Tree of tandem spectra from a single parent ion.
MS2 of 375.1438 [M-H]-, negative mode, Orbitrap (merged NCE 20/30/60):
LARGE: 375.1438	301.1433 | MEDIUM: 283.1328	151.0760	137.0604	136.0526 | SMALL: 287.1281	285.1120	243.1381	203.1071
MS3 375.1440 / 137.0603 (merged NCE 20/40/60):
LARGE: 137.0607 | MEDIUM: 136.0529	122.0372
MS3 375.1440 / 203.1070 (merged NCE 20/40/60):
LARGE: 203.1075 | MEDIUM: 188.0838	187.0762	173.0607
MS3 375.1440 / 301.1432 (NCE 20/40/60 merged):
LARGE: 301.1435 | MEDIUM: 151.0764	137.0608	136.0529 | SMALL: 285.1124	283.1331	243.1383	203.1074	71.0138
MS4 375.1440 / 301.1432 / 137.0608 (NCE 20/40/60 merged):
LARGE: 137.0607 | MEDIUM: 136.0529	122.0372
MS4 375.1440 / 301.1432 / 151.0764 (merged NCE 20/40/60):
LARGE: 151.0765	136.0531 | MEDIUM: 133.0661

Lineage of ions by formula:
C20H23O7-, minus C12H14O5 gives C8H9O2-
C20H23O7-, minus C7H8O5 gives C13H15O2-
C20H23O7-, minus C2H2O3 gives C18H21O4-, minus C10H12O2 gives C8H9O2-
C20H23O7-, minus C2H2O3 gives C18H21O4-, minus C9H10O2 gives C9H11O2-
1. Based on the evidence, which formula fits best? C20H24O7
2. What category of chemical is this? Lipids and lipid-like molecules > Prenol lipids > Terpene lactones
3. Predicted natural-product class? Terpenoids; Triterpenoids; Quassinoids
4. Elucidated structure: O=C1CC2C(=C)C(O)C3(O)OCC24C(CC2C(C)=CC(=O)C(O)C2(C)C34)O1
5. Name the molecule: Ailanthone
